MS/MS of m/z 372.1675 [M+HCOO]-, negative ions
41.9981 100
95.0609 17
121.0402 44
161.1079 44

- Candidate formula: C17H21N5O2
- Telltale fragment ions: 41.9981 = cyanate
- Predicted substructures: amide, pyrazole, pyrimidine
- Structure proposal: Cn1nccc1C12CCC(C1)C2C(=O)NCCc1cnc(=O)[nH]c1
- Which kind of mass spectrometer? Orbitrap ID-X
- Collision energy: 60% (normalized)
